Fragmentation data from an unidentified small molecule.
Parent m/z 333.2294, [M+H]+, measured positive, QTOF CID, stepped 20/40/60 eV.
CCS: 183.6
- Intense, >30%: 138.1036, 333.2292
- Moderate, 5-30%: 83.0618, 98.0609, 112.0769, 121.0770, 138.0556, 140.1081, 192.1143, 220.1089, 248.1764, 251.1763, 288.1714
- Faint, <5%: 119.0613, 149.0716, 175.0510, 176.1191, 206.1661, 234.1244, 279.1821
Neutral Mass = 332.2212
Precursor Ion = C18H29N4O2+
Formula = C18H28N4O2
Smiles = CCCN(CC1CC1)C(=O)C1CC(=O)N(CC)C1c1nccn1C
Name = (2S,3S)-N-(cyclopropylmethyl)-1-ethyl-2-(1-methyl-1H-imidazol-2-yl)-5-oxo-N-propylpyrrolidine-3-carboxamide
